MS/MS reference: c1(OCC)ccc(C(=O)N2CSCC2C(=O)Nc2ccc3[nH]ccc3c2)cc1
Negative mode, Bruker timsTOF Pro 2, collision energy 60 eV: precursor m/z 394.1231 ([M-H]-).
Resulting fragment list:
84.976 <0.276> C3HOS-; 106.043 <0.167>; 130.054 <0.411> C8H6N2-; 131.062 <0.630> C8H7N2-; 143.062 <0.188> C9H7N2-; 157.041 <1.000> C9H5N2O-; 183.057 <0.399> C11H7N2O-; 249.067 <0.229>
Ion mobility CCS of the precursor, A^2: 185.4
